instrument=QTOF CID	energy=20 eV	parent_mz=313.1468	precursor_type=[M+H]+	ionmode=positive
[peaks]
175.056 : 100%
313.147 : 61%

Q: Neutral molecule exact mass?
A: 312.1386
Q: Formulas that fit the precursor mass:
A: C19H21ClN2 (+0.6 ppm), C17H17FN4O (+2.8 ppm), C16H21FO5 (+7.1 ppm), C11H22ClFN4O3 (+9.9 ppm); 35 CHNOPSFCl formulas within 10 ppm
Q: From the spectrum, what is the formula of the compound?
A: C17H17FN4O
Q: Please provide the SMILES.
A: Fc1ccc(-c2ccc(CNC3CCc4ncnn4C3)o2)cc1
